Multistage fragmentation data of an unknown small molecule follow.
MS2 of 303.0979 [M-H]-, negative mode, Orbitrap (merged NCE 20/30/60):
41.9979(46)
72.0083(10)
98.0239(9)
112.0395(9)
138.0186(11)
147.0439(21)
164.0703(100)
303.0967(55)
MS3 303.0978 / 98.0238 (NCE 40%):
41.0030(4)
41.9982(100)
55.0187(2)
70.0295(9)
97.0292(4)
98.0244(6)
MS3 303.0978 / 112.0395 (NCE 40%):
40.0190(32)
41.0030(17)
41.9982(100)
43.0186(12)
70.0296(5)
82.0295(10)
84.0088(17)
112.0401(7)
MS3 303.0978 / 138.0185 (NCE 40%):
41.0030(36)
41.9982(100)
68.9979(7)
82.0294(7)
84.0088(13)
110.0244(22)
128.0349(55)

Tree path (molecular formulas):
C15H15N2O5-, minus C11H11NO3 gives C4H4NO2-
C15H15N2O5-, minus C10H9NO3 gives C5H6NO2-
formula: C15H16N2O5
class: Carboxylic acids and derivatives
smiles: O=C(CCc1cc(=O)[nH]o1)NC(Cc1ccccc1)C(=O)O
